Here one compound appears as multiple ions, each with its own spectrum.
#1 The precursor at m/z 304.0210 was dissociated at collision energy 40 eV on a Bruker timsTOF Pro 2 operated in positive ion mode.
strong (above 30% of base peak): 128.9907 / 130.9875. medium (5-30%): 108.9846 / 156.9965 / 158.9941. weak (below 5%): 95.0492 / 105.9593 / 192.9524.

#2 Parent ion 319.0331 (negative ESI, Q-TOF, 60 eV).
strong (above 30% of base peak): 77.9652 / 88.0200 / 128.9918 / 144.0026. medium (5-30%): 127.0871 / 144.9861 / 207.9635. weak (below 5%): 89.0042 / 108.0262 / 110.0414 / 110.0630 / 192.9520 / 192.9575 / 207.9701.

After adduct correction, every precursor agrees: 320.0403 from 304.0210 as [M+H-NH3]+, 320.0404 from 319.0331 as [M-H]-.
What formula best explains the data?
C12H14ClFN2O3S
Annotate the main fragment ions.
from the [M+H-NH3]+ precursor, 192.9524 C6H3ClFO2S+, 156.9965 C6H5O3S+, 128.9907 C6H3ClF+, 95.0492 C6H7O+
What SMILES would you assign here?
NC(=O)CC1(CNS(=O)(=O)c2cc(F)cc(Cl)c2)CC1
